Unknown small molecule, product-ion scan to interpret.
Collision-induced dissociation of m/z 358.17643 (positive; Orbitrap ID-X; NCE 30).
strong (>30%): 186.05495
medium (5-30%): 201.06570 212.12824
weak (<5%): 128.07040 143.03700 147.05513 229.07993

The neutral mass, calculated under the [M+H]+ assumption, is 358.17643 - 1.0073 = 357.1692 Da.
For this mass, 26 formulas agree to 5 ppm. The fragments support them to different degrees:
C10H25FN7O4P +0.5 ppm, 98%
C19H23N3O4 +0.8 ppm, 99%
C12H23N9O2S -1.1 ppm, 10%
C15H27F3NO3P +3.0 ppm, 14%
C14H24ClN7O2 +3.2 ppm, 10%
Coverage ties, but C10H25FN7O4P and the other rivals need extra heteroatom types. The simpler C19H23N3O4 is right (+0.8 ppm; RDBE 10).
Working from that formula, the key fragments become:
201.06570 C11H9N2O2+, loss of C8H15NO2
186.05495 C11H8NO2+, loss of C8H16N2O2
Substructure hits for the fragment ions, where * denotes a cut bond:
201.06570 *NC(=O)c1c(OC)cnc2ccccc12
186.05495 *C(=O)c1c(OC)cnc2ccccc12
Structure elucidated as CCOC(=O)N1CCC(NC(=O)c2c(OC)cnc3ccccc23)CC1; its formula is C19H23N3O4.
